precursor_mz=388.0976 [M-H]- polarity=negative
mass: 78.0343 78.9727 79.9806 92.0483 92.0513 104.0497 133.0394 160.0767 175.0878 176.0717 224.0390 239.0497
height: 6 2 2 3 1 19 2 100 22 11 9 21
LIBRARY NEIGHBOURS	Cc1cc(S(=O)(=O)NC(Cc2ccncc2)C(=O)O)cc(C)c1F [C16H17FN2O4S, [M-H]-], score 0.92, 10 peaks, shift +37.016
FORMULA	C18H19N3O5S
FRAGMENTS	239.0497 C10H11N2O3S-, 224.0390 C10H10NO3S-, 160.0767 C10H10NO-, 104.0497 C7H6N-, 78.0343 C5H4N-
SMILES	O=C(O)C(Cc1ccncc1)NS(=O)(=O)c1ccc(N2CCCC2=O)cc1
NAME	2-[4-(2-oxopyrrolidin-1-yl)benzenesulfonamido]-3-(pyridin-4-yl)propanoic acid
INSTRUMENT	Bruker timsTOF Pro 2
COLLISION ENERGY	60 eV
CCS	207.4
